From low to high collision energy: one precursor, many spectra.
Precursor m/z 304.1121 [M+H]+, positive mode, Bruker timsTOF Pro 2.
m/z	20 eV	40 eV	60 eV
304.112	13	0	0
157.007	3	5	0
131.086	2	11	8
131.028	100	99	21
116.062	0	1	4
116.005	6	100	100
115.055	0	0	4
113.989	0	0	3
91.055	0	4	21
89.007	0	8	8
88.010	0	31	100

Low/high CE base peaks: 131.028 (C4H7N2OS+) / 116.005 (C3H4N2OS+).
What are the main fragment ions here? 131.086 C10H11+; 131.028 C4H7N2OS+; 116.005 C3H4N2OS+; 91.055 C7H7+; 88.010 C2H4N2S+
Give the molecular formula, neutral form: C15H17N3O2S
2D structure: COc1cnc(NC(=O)NC2CCc3ccccc3C2)s1
